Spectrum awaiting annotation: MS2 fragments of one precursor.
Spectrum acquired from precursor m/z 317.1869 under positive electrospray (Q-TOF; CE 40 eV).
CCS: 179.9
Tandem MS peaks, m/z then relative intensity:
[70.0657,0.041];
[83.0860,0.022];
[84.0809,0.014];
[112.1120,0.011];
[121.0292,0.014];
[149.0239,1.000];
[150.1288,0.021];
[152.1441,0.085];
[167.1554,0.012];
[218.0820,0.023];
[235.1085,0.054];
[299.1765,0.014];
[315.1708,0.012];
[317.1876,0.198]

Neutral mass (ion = [M+H]+): 317.1869 - 1.0073 = 316.1796 Da.
Candidates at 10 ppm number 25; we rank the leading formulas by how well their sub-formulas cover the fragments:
C11H24N8OS +0.8 ppm, 100%
C18H24N2O3 +2.9 ppm, 100%
C13H25ClN6O +5.7 ppm, 100%
Parsimony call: C18H24N2O3 (+2.9 ppm, RDBE 8) beats C11H24N8OS, which covers the fragments equally but needs more heteroatom kinds.
My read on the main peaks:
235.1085 C12H15N2O3+, loss of C6H10
152.1441 C10H18N+, loss of C8H7NO3
149.0239 C8H5O3+, loss of C10H20N2
70.0657 C4H8N+, loss of C14H17NO3; pyrrolinium (proline/pyrrolidine immonium)
Cleaved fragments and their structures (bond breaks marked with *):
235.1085 *N1CCC(NC(=O)c2cccc3c2OCO3)C1
152.1441 *C1CCN(CC2CCCC2)C1
149.0239 *C(=O)c1cccc2c1OCO2
70.0657 *C1CCN(*)C1
Spectrum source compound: O=C(NC1CCN(CC2CCCC2)C1)c1cccc2c1OCO2, C18H24N2O3.
